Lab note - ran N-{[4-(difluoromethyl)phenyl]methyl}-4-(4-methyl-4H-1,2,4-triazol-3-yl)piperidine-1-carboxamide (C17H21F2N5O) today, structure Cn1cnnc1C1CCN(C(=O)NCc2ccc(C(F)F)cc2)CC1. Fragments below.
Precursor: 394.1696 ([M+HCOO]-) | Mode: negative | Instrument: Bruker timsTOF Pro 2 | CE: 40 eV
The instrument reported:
data:
  182.0428: 1.00  # C9H6F2NO-
  162.0362: 0.87  # C9H5FNO-
  348.1640: 0.47  # C17H20F2N5O-
  134.0403: 0.20  # C8H5FN-
  136.0569: 0.14  # C8H7FN-
  110.0722: 0.04  # C5H8N3-
  328.1526: 0.03
  183.0506: 0.03
CCS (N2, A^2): 191.3
